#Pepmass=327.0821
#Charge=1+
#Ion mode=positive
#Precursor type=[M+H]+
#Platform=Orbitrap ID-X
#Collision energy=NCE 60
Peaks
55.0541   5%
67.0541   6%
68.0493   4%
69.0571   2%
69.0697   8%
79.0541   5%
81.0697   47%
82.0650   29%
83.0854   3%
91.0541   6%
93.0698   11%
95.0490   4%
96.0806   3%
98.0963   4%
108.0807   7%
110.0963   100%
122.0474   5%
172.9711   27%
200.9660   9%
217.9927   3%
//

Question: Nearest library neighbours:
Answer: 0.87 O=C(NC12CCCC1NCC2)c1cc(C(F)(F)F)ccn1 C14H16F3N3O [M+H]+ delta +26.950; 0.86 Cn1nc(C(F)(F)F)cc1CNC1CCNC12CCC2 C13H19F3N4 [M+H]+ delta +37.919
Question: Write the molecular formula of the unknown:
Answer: C13H19BrN4O
Question: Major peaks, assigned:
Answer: 110.0963 C7H12N+, 82.0650 C5H8N+, 81.0697 C6H9+
Question: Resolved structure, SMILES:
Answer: Cn1ncc(Br)c1CC(=O)NC12CCCC1NCC2
